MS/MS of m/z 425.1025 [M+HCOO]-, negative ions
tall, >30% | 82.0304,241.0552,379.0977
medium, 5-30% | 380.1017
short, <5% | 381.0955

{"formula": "C17H18ClFN4O3", "groups": "amide; urea; benzene ring; piperazine; aryl fluoride; aryl chloride", "smiles": "C1CN(C(=O)NCc2cc(C)on2)CCN1C(=O)c1ccc(F)cc1Cl", "instrument": "Bruker timsTOF Pro 2", "collision_energy": "20 eV", "ccs": "200.0"}
